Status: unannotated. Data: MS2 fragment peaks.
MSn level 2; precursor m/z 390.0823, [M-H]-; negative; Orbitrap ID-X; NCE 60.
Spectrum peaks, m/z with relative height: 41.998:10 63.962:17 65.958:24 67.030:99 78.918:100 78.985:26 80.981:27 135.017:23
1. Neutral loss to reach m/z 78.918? C18H21N3O2
2. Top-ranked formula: C18H22BrN3O2
3. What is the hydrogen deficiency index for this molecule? 9
4. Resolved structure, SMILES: O=C(CCc1cccc(Br)c1)NC1CC(Cn2ccnc2)CC1O
